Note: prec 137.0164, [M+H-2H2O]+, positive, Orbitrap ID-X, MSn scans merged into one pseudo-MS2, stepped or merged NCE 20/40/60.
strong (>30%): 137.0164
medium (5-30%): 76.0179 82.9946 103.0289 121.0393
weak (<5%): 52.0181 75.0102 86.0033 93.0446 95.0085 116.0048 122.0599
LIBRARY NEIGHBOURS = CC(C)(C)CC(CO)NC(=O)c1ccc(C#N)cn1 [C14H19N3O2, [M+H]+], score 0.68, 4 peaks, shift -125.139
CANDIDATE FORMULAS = C5H10ClFO3 (0.0 ppm), C4H10FO4P (+1.0 ppm), C6H8N2O2S (-2.3 ppm); 4 CHNOPSFCl formulas within 5 ppm
FORMULA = C6H8N2O2S
SMILES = CCNc1scnc1C(=O)O
